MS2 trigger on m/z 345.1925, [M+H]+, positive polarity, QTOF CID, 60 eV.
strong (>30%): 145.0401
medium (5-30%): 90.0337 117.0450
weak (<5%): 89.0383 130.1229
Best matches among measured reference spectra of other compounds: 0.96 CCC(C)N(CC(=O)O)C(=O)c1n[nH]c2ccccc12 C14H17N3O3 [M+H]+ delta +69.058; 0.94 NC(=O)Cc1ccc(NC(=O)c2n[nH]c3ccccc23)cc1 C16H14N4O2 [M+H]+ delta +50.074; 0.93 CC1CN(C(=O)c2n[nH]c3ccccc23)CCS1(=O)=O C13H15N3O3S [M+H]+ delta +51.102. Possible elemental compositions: C18H24N4O3 (+1.1 ppm), C14H28F3N2O2P (+3.4 ppm), C12H25N8O2P (+4.1 ppm); 43 CHNOPSFCl formulas within 10 ppm. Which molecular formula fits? C18H24N4O3. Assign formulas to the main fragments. 145.0401 C8H5N2O+; 130.1229 C7H16NO+; 117.0450 C7H5N2+. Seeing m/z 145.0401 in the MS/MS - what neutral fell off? C10H20N2O2. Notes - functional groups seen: amide, benzene ring, pyrazole. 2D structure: CCN(CC1CCOC1)C(=O)CCNC(=O)c1[nH]nc2ccccc12.
